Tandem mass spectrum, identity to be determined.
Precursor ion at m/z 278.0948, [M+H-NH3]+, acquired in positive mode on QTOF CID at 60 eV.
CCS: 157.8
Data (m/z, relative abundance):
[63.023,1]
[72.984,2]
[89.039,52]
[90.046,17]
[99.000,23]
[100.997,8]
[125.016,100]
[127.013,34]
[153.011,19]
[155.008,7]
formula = C15H19ClN2O2
smiles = Cc1cccc(C(=O)N(C)C2(C(N)=O)CCCC2)c1Cl
name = N-(1-carbamoylcyclopentyl)-2-chloro-N,3-dimethylbenzamide
